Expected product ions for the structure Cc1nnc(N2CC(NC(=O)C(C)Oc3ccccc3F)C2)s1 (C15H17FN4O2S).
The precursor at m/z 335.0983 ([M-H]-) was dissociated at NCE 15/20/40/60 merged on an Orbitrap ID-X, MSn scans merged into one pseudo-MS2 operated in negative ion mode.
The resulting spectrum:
# >30%
57.975 99.002 [C3H3N2S-] 111.025 [C6H4FO-] 162.056 [C9H8NO2-] 287.097 [C14H15N4OS-]
# 5-30%
65.003 [C4HO-] 67.030 [C3H3N2-] 91.019 [C6H3O-] 92.051 [C6H6N-] 108.045 [C6H6NO-] 114.013 [C3H4N3S-] 118.030 134.025 134.061 [C8H8NO-] 142.066 [C10H8N-] 144.045 [C9H6NO-]
